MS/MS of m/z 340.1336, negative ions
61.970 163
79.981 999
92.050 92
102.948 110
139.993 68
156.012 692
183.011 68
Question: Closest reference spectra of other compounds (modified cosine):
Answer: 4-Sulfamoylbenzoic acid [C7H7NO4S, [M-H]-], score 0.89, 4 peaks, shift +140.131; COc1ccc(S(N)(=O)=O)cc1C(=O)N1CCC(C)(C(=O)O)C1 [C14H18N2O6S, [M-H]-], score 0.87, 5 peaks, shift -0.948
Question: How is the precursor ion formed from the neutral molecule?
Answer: [M-H]-
Question: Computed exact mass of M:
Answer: 341.1409
Question: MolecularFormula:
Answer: C15H23N3O4S
Question: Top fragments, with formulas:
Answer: 183.011 C8H7O3S-; 92.050 C6H6N-; 79.981 H2NO2S-; 61.970 NOS-
Question: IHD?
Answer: 6
Question: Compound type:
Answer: Benzenesulfonamides
Question: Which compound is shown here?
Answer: Levosulpiride
Question: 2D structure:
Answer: CCN1CCCC1CNC(=O)c1cc(S(N)(=O)=O)ccc1OC
Question: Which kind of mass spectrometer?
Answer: Orbitrap ID-X
Question: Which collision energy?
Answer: NCE 60
